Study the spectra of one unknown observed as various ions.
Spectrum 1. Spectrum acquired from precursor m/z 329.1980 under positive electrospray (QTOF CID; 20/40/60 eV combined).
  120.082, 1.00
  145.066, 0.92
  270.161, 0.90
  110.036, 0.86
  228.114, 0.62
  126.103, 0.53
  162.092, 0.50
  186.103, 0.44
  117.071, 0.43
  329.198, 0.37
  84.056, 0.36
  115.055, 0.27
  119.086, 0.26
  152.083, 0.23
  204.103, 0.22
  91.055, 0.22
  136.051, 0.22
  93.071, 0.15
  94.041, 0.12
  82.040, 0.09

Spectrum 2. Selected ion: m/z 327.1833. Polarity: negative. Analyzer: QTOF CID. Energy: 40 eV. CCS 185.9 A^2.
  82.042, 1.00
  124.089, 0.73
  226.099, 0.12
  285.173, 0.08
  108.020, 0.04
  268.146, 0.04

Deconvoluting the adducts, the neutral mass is 328.1907 from 329.1980 as [M+H]+, 328.1906 from 327.1833 as [M-H]-.
Formula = C18H24N4O2
Fragments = from the [M-H]- precursor, 285.173 C16H21N4O-; 226.099 C13H12N3O-; 124.089 C6H10N3-; 108.020 C4H2N3O-; 82.042 C3H4N3-
Name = 3-acetamido-3-(4-methylphenyl)-N-[1-(propan-2-yl)-1H-pyrazol-5-yl]propanamide
Smiles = CC(=O)NC(CC(=O)Nc1ccnn1C(C)C)c1ccc(C)cc1
